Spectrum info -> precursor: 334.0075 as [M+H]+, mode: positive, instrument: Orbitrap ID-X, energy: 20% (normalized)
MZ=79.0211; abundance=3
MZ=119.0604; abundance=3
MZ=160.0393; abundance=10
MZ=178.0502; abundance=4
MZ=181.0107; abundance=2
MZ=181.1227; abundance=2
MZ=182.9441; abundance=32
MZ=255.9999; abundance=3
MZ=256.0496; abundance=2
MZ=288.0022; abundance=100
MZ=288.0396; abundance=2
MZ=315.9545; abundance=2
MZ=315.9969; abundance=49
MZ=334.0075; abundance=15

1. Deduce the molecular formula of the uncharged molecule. C15H12BrNO3
2. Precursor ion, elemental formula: C15H13BrNO3+
3. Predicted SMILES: c1ccc(CC(=O)O)c(N)c1C(=O)c1ccc(Br)cc1
4. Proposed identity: Bromfenac
